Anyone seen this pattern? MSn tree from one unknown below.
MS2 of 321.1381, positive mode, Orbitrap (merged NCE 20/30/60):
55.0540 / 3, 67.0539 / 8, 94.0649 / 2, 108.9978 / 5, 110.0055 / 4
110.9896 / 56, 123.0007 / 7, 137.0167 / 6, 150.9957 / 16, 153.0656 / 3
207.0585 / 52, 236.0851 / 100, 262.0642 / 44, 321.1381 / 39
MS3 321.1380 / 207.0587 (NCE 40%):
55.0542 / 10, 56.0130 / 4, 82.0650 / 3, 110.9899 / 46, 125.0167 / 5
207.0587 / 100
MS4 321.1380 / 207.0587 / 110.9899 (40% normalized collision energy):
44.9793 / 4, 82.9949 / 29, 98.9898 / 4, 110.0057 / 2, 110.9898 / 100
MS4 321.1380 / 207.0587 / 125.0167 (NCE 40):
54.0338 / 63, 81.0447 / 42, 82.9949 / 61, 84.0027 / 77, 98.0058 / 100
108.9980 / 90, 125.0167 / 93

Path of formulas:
C15H21N4O2S+, minus C5H10N2O gives C10H11N2OS+, minus C5H6O gives C5H5N2S+
adduct	[M+H]+
formula	C15H20N4O2S
smiles	s1cccc1-c1nnc(C2CCCN(C(=O)NC(C)C)C2)o1
